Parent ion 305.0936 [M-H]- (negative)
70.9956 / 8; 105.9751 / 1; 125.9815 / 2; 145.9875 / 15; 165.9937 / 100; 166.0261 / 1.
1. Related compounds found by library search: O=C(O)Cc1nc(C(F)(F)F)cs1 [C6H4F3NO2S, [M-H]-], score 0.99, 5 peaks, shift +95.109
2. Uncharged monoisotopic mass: 306.1014
3. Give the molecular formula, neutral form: C13H17F3N2OS
4. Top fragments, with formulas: 165.9937 C5H3F3NS-, 145.9875 C5H2F2NS-
5. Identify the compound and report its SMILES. CCC1(CNC(=O)Cc2nc(C(F)(F)F)cs2)CCC1
6. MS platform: Orbitrap ID-X
7. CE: NCE 45
